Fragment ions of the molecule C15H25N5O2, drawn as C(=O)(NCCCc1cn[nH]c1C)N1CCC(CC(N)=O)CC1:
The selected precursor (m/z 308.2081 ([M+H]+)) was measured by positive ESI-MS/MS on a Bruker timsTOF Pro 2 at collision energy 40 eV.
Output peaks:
**S [over 30%]** 126.092, 82.066
**M [5 to 30%]** 143.119, 152.071, 109.065, 83.050, 84.081, 81.071, 124.076, 169.098, 166.098
Ion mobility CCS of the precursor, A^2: 165.5
